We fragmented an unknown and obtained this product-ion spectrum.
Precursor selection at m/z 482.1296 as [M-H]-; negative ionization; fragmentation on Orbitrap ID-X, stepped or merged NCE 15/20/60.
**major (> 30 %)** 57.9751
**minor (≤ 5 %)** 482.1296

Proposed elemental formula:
C23H22FN5O4S
Connectivity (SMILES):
N(C(=O)C1CCN(C(=O)c2nnc(C(=O)Nc3ccc(F)cc3)s2)CC1)c1ccc(OC)cc1
Annotated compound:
1-{5-[(4-FLUOROPHENYL)CARBAMOYL]-1,3,4-THIADIAZOLE-2-CARBONYL}-N-(4-METHOXYPHENYL)PIPERIDINE-4-CARBOXAMIDE
